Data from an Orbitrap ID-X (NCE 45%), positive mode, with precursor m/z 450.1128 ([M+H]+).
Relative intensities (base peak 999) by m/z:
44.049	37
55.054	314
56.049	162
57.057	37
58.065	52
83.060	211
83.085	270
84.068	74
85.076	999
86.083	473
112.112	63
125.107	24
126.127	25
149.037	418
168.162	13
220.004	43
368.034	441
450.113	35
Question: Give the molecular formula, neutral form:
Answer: C18H22F3N3O3S2
Question: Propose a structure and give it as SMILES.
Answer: O=S(=O)(c1cc(-c2cc(C(F)(F)F)on2)cs1)N1CCN(C2CCCCC2)CC1
Question: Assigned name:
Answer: 1-CYCLOHEXYL-4-({4-[5-(TRIFLUOROMETHYL)-1,2-OXAZOL-3-YL]THIOPHEN-2-YL}SULFONYL)PIPERAZINE
